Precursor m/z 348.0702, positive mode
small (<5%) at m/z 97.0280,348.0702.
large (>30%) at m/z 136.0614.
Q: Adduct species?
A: [M+H]+
Q: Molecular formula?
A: C10H14N5O7P
Q: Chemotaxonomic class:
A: Nucleosides, nucleotides, and analogues > Purine nucleotides > Purine ribonucleotides
Q: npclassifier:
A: Carbohydrates / Nucleosides
Q: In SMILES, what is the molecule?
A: Nc1ncnc2c1ncn2C1OC(COP(=O)(O)O)C(O)C1O
Q: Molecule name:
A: 5'-adenylic acid
Q: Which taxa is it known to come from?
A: Homo sapiens, Caenorhabditis elegans, Phaseolus vulgaris and 1 more
Q: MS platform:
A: Orbitrap ID-X
Q: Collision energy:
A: NCE 20
